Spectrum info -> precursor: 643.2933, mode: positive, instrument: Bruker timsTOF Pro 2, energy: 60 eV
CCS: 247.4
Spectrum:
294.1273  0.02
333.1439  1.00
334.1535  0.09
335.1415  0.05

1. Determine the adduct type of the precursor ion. [2M+Na]+
2. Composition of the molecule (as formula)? C15H22N2O5
3. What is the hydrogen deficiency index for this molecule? 6
